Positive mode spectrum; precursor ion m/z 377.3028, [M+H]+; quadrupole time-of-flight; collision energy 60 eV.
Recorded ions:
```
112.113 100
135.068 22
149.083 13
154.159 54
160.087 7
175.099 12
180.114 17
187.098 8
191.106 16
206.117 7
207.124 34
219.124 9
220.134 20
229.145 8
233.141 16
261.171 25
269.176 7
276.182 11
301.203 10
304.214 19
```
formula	C20H36N6O
smiles	COC1CC(CN)N(c2cc(NCCC3CCN(C(C)C)CC3)ncn2)C1
